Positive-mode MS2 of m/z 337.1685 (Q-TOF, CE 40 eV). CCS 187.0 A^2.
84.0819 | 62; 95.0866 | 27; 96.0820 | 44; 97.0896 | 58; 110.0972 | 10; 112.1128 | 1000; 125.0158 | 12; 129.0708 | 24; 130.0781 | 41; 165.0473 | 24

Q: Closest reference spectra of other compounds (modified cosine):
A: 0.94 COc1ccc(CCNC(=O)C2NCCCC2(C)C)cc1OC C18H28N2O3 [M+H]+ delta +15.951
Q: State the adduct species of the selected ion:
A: [M+H]+
Q: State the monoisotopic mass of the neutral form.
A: 336.1605
Q: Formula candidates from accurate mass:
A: C15H28O6S (+1.7 ppm), C18H25ClN2O2 (+2.3 ppm), C8H20F4N8O2 (-9.9 ppm); 45 CHNOPSFCl formulas within 10 ppm
Q: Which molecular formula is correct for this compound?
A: C18H25ClN2O2
Q: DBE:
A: 7
Q: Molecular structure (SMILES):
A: CC(C)(O)C1CCCN1C(=O)NC1CC(c2ccccc2Cl)C1
